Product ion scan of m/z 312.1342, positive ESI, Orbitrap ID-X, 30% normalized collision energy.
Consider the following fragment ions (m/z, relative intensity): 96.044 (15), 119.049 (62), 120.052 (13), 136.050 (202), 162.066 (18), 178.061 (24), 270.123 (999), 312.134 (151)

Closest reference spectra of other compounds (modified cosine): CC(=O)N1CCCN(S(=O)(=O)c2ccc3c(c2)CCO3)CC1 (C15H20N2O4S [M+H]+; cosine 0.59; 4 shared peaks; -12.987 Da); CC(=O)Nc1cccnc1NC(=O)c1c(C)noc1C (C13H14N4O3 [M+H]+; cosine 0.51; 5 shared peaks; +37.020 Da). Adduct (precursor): [M+H]+. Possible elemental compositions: C17H17N3O3 (-0.2 ppm), C10H17N9OS (-2.4 ppm), C12H18ClN7O (+2.5 ppm); 18 CHNOPSFCl formulas within 5 ppm. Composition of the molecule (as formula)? C17H17N3O3. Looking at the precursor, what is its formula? C17H18N3O3+. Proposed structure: COc1ccc(C2CC(=O)c3cnc(NC(C)=O)nc3C2)cc1.
